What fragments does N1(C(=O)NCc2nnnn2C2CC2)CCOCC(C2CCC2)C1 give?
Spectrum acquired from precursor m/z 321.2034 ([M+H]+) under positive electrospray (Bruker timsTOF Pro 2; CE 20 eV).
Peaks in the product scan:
**Strong, > 30 %** 156.1387 [C9H18NO+] / 166.0727 [C6H8N5O+] / 182.1181 [C10H16NO2+]
**Medium, 5–30 %** 95.0860 [C7H11+] / 102.0555 [C4H8NO2+] / 321.2044 [C15H25N6O2+]
**Weak, ≤ 5 %** 88.0398 [C3H6NO2+]
